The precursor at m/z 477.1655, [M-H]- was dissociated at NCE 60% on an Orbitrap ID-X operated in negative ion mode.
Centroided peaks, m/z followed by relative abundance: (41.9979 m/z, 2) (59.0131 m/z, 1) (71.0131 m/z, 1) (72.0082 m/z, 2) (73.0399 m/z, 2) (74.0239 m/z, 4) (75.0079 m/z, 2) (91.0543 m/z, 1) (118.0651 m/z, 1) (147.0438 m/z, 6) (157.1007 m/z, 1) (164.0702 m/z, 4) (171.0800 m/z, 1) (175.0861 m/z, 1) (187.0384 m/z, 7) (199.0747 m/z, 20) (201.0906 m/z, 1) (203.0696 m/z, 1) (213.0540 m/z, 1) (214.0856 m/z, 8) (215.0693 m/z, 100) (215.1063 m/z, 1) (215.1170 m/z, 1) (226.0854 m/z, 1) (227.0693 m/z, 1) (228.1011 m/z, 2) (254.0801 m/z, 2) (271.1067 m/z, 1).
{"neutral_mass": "478.1740", "precursor_ion": "C26H25N2O7-", "diagnostic_ions": "74.0239 = glycinate", "formula": "C26H26N2O7", "rdbe": "15", "groups": "carboxylic acid, amide, benzene ring", "smiles": "O=C(COc1ccc2c3c(c(=O)oc2c1)CCCC3)NCC(=O)NC(Cc1ccccc1)C(=O)O", "name": "EiM07-17378"}
